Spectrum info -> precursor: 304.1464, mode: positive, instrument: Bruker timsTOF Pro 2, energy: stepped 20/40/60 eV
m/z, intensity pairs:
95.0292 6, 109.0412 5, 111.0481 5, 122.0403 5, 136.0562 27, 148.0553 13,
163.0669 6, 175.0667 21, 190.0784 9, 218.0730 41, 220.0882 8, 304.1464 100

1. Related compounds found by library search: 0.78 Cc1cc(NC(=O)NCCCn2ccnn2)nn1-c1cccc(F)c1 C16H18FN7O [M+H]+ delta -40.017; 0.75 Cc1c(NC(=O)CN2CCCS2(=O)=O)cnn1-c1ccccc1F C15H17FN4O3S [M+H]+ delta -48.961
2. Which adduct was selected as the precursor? [M+H]+
3. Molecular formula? C16H18FN3O2
4. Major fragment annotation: 218.0730 C11H9FN3O+, 190.0784 C10H9FN3+, 175.0667 C10H8FN2+
5. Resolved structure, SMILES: Cc1c(NC(=O)C(O)C2CCC2)cnn1-c1ccccc1F
